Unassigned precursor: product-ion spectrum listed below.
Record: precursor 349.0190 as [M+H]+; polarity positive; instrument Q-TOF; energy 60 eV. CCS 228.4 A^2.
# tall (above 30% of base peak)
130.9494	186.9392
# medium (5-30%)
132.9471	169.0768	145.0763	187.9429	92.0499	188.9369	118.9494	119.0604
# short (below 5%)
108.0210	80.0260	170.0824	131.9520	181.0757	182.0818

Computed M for [M+H]+: 349.0190 - 1.0073 = 348.0117
Elemental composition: C15H13BrN2O3, +2.2 ppm, RDBE 10.
Product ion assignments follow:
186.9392 C6H4BrO2+, loss of C9H10N2O
169.0768 C11H9N2+, loss of C4H5BrO3
145.0763 C9H9N2+, loss of C6H5BrO3
130.9494 C4H4Br+, loss of C11H10N2O3
119.0604 C7H7N2+, loss of C8H7BrO3
118.9494 C3H4Br+, loss of C12H10N2O3
92.0499 C6H6N+, loss of C9H8BrNO3
Which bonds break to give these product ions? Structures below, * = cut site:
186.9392 *C(=O)c1oc(Br)cc1C
92.0499 *Nc1ccccc1*
Structure: Cc1cc(Br)oc1C(=O)N1CCC(=O)Nc2ccccc21 (C15H13BrN2O3).
